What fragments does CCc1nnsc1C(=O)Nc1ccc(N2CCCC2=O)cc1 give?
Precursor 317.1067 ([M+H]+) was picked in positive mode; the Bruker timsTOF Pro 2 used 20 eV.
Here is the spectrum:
moz:175.087; ab:15,
moz:176.095; ab:11,
moz:187.087; ab:4,
moz:201.103; ab:7,
moz:203.082; ab:44,
moz:217.098; ab:5,
moz:227.118; ab:5,
moz:233.075; ab:2,
moz:237.103; ab:4,
moz:255.113; ab:33,
moz:256.121; ab:36,
moz:261.069; ab:15,
moz:271.090; ab:6,
moz:289.101; ab:100
Collision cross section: 178.9
